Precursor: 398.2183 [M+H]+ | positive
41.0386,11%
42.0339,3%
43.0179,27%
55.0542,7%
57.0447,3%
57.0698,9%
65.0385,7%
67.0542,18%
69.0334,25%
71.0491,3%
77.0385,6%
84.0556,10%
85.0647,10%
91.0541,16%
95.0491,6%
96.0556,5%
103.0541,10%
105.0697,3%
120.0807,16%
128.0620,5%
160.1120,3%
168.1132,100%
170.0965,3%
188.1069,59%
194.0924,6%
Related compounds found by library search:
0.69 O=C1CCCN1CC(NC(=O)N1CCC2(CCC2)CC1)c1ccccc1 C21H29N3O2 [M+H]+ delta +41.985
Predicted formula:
C21H27N5O3
Write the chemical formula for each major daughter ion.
188.1069 C12H14NO+, 168.1132 C8H14N3O+, 120.0807 C8H10N+, 91.0541 C7H7+, 69.0334 C4H5O+, 67.0542 C5H7+, 43.0179 C2H3O+, 41.0386 C3H5+
Which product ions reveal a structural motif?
91.0541 = benzyl/tropylium, 57.0698 = butyl cation
What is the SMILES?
O=C(Nc1cnn(CC2CCCO2)c1)NC(CN1CCCC1=O)c1ccccc1
MS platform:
Orbitrap ID-X, MSn scans merged into one pseudo-MS2
Collision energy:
NCE 15/20/30/40/60 merged
